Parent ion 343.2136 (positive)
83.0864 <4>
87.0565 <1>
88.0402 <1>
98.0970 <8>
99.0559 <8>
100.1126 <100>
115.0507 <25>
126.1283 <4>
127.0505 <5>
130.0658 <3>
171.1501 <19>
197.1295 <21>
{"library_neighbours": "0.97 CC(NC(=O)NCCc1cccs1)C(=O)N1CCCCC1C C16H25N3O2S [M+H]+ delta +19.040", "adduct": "[M+H]+", "candidate_formulas": "C13H32Cl2N6 (-0.7 ppm), C19H26N4O2 (+2.2 ppm), C11H31ClN8S (-5.2 ppm), C18H30O6 (+6.1 ppm), C13H31ClN4O4 (+8.6 ppm); 33 CHNOPSFCl formulas within 10 ppm", "formula": "C19H26N4O2", "fragments": "197.1295 C10H17N2O2+, 115.0507 C4H7N2O2+, 100.1126 C6H14N+", "smiles": "CC(NC(=O)NCCc1cccc(C#N)c1)C(=O)N1CCCCC1C", "name": "3-[2-(3-cyanophenyl)ethyl]-1-[1-(2-methylpiperidin-1-yl)-1-oxopropan-2-yl]urea", "instrument": "Bruker timsTOF Pro 2", "collision_energy": "40 eV", "ccs": "178.6"}
